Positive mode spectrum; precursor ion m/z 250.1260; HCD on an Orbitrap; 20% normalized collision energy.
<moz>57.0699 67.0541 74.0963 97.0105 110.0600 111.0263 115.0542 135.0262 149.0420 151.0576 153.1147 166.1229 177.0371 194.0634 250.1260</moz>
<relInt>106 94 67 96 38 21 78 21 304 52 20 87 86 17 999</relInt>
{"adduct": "[M+H]+", "formula": "C14H19NOS", "diagnostic_ions": "57.0699 = butyl cation", "groups": "amide; thiophene", "smiles": "c1(CC=CC=CC(=O)NCC(C)C)cccs1", "name": "(2E,4E)-N-Isobutyl-6-(2-thienyl)hexa-2,4-dienamide", "main_family": "Asteraceae"}
